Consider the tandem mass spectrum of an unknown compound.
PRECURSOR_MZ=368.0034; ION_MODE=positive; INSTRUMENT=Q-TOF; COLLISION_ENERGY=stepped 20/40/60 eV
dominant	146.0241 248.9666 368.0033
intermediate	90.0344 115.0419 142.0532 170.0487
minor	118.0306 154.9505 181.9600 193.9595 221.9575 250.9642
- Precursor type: [M+H-NH3]+
- What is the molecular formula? C17H13BrN4O2
- What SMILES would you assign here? NC(=O)c1ccccc1NC(=O)c1cnn(-c2cccc(Br)c2)c1
